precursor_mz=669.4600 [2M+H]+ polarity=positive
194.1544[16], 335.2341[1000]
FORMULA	C19H30N2O3
FRAGMENTS	335.2341 C19H31N2O3+
SMILES	c1cc(OCC(C)C)ccc1CCNC(=O)NC1CCC(O)CC1
INSTRUMENT	Bruker timsTOF Pro 2
COLLISION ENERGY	20 eV
CCS	275.7
